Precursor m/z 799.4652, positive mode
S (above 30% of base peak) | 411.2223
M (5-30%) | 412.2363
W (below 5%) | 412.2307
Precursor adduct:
[2M+Na]+
Neutral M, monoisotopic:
388.2362
What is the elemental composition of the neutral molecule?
C22H32N2O4
What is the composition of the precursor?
C44H64N4NaO8+
Instrument:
Bruker timsTOF Pro 2
CE:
20 eV
